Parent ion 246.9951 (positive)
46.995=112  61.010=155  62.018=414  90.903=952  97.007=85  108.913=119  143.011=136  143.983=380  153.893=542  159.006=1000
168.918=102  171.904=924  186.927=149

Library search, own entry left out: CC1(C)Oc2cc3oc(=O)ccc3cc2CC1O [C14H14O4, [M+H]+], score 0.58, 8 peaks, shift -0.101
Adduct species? [M+Na]+
Molecular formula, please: C9H5FN2O2S
Groups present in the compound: carboxylic acid; pyridine; thiazole; aryl fluoride
Suggested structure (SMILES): O=C(O)c1csc(-c2ncccc2F)n1
Instrument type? Orbitrap ID-X
CE: NCE 60
